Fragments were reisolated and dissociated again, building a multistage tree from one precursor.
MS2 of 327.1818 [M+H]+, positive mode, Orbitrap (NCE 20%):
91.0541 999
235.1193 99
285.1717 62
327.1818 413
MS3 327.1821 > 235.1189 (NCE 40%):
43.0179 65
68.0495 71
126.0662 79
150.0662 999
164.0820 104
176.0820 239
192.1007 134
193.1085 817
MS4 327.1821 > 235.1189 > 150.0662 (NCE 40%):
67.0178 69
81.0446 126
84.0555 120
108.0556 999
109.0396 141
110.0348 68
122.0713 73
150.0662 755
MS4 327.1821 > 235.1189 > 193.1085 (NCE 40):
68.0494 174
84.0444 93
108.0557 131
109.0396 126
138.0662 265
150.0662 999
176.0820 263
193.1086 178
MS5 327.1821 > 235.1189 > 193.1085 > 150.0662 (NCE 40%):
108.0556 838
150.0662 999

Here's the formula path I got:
C18H23N4O2+ -(C7H8)-> C11H15N4O2+ -(C4H7NO)-> C7H8N3O+
C18H23N4O2+ -(C7H8)-> C11H15N4O2+ -(C2H2O)-> C9H13N4O+ -(C2H5N)-> C7H8N3O+
Which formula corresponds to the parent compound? C18H22N4O2. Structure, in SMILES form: CC(=O)N1CCN(c2nc(C)cc(OCc3ccccc3)n2)CC1.
